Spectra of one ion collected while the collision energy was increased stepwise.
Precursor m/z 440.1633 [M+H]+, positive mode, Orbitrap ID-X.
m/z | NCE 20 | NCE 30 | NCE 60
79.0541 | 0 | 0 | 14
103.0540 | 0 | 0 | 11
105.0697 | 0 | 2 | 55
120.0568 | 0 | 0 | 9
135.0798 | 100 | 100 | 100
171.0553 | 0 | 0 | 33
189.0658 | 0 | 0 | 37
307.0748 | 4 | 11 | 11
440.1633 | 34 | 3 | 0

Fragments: 171.0553 C10H7N2O+, 135.0798 C9H11O+, 105.0697 C8H9+, 103.0540 C8H7+, 79.0541 C6H7+
Formula: C23H25N3O4S
Smiles: COc1ccc(CCNC(=O)c2cc(-c3ccccc3)n(C3CCS(=O)(=O)C3)n2)cc1
